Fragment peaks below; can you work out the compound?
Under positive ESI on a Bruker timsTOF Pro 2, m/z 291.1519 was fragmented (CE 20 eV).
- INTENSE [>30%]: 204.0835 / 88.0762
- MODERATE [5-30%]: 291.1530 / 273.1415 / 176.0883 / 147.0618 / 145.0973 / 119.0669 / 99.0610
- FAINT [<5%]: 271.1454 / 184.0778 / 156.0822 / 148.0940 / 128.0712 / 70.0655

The [M+H]+ assignment implies a neutral mass of 291.1519 - 1.0073 = 290.1446 Da.
Filtering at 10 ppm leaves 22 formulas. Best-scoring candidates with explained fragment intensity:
C13H20F2N2O3 +1.5 ppm, 100%
C8H21ClF2N6O +4.4 ppm, 57%
C7H21F2N6O2P +5.0 ppm, 82%
C16H19FN2O2 +5.4 ppm, 65%
C13H23FN2O2S -6.2 ppm, 62%
Best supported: C13H20F2N2O3, mass error +1.5 ppm, RDBE 4.
Fragment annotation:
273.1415 C13H19F2N2O2+, loss of water (H2O)
271.1454 C13H20FN2O3+, loss of hydrogen fluoride (FH)
204.0835 C9H12F2NO2+, loss of morpholine (C4H9NO)
176.0883 C8H12F2NO+, loss of C5H9NO2
147.0618 C7H9F2O+, loss of C6H12N2O2
145.0973 C6H13N2O2+, loss of C7H8F2O
119.0669 C6H9F2+, loss of C7H12N2O3
99.0610 C6H8F+, loss of C7H13FN2O3
88.0762 C4H10NO+, loss of C9H11F2NO2
Substructures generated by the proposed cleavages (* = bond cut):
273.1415 *CCN(CC*)C(=O)CNC(=O)C1CCC(F)(F)CC1
204.0835 *C(=O)CNC(=O)C1CCC(F)(F)CC1
176.0883 *CNC(=O)C1CCC(F)(F)CC1
147.0618 *C(=O)C1CCC(F)(F)CC1
Result: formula C13H20F2N2O3, SMILES C1CC(F)(F)CCC1C(=O)NCC(=O)N1CCOCC1
